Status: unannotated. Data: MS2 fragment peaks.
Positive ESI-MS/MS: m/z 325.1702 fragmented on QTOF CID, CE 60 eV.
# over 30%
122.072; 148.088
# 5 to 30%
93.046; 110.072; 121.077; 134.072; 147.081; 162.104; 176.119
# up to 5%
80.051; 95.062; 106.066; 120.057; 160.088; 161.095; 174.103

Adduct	[M+H]+
Formula	C15H24N4O2S
Smiles	Cc1ccnc(N2CCCC(S(=O)(=O)NC3CCCC3)C2)n1
Name	N-cyclopentyl-1-(4-methylpyrimidin-2-yl)piperidine-3-sulfonamide
